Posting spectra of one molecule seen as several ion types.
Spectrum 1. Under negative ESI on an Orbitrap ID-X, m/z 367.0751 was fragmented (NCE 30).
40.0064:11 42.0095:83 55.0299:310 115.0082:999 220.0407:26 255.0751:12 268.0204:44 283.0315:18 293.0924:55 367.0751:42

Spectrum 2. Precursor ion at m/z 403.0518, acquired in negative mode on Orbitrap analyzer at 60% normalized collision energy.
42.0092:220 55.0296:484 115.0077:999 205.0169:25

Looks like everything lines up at 368.0824 from 367.0751 as [M-H]-; 368.0824 from 403.0518 as [M+Cl]- neutral.
Formula	C14H17ClN6O2S
Fragments	from the [M+Cl]- precursor, 115.0077 C2H3N4S-
Smiles	Cn1nnnc1SCC(=O)Nc1cc(Cl)ccc1N1CCOCC1
